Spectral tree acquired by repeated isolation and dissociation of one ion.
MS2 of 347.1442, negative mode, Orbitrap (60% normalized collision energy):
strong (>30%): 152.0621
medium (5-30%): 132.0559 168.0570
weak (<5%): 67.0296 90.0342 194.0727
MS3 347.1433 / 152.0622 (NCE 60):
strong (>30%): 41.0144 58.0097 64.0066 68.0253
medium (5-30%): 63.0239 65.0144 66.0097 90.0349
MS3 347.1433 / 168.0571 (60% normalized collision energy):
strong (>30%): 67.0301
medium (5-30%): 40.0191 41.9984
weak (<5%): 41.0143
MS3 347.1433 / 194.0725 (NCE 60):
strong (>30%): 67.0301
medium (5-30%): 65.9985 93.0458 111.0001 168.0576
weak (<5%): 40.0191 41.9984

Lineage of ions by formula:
C16H17F2N6O-, minus C9H10FN3O gives C7H7FN3-
Adduct: [M-H]-
Formula: C16H18F2N6O
Smiles: N1(c2nc(C)c(F)c(=O)[nH]2)CCN(c2ncnc(C3CC3)c2F)CC1
